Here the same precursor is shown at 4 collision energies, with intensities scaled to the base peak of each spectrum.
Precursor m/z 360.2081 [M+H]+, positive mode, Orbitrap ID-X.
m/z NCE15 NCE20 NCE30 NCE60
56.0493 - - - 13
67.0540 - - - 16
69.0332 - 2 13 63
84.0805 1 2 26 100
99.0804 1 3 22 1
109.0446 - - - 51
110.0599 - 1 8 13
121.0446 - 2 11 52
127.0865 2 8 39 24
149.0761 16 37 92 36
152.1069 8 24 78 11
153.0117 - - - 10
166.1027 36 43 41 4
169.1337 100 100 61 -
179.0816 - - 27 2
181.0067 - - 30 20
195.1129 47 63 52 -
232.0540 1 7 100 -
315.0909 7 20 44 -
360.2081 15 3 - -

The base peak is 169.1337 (C9H17N2O+) when the collision energy is low and 84.0805 (C5H10N+) when it is high.
Fragments	195.1129 C10H15N2O2+, 179.0816 C9H11N2O2+, 169.1337 C9H17N2O+, 166.1027 C10H13FN+, 152.1069 C9H14NO+, 149.0761 C10H10F+, 127.0865 C6H11N2O+, 121.0446 C8H6F+
Formula	C20H26FN3O2
Smiles	O=C(NCC1(c2ccc(F)cc2)CC1)NC1CCN(C(=O)C2CC2)CC1
